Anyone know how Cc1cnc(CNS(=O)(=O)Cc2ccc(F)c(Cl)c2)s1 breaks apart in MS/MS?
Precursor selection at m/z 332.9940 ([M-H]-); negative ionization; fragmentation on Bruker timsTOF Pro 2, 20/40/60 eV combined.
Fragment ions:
63.963, 17 = O2S- | 98.007, 42 = C4H4NS- | 143.007, 38 = C7H5ClF- | 189.988, 5 | 206.969, 35 = C7H5ClFO2S- | 332.996, 100 = C12H11ClFN2O2S2-.
Collision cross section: 171.1
